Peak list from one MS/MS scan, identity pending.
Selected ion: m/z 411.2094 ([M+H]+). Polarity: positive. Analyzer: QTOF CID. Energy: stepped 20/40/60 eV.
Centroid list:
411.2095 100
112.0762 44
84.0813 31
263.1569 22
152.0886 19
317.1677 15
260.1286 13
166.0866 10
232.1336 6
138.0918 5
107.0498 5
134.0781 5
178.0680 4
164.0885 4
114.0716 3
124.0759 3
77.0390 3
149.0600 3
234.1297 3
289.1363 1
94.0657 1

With [M+H]+ as the ion type, we get M = 411.2094 - 1.0073 = 410.2021.
Within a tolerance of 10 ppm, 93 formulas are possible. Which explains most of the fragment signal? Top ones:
C14H28F2N8O2S -0.7 ppm, 99%
C21H28F2N2O4 +1.0 ppm, 100%
C15H29F2N6O3P +3.5 ppm, 89%
C24H27FN2O3 +3.8 ppm, 88%
Equal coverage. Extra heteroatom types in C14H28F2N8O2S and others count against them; C21H28F2N2O4 stands (+1.0 ppm, RDBE 8).
Working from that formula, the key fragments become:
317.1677 C15H23F2N2O3+, loss of C6H6O
263.1569 C12H21F2N2O2+, loss of C9H8O2
260.1286 C15H18NO3+, loss of C6H11F2NO
232.1336 C14H18NO2+, loss of C7H11F2NO2
166.0866 C9H12NO2+, loss of C12H17F2NO2
152.0886 C6H12F2NO+, loss of C15H17NO3
138.0918 C8H12NO+, loss of C13H17F2NO3
112.0762 C6H10NO+, loss of C15H19F2NO3
84.0813 C5H10N+, loss of C16H19F2NO4; tetrahydropyridinium (piperidine type)
Fragment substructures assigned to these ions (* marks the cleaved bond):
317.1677 *CCC(=O)N1CCCC(C(=O)N2CCC(O)(C(F)F)CC2)C1
263.1569 *N1CCCC(C(=O)N2CCC(O)(C(F)F)CC2)C1
260.1286 *C(=O)C1CCCN(C(=O)CCOc2ccccc2)C1
232.1336 *C1CCCN(C(=O)CCOc2ccccc2)C1
The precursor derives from 1-{3-[4-(difluoromethyl)-4-hydroxypiperidine-1-carbonyl]piperidin-1-yl}-3-phenoxypropan-1-one (C21H28F2N2O4), SMILES O=C(CCOc1ccccc1)N1CCCC(C(=O)N2CCC(O)(C(F)F)CC2)C1.
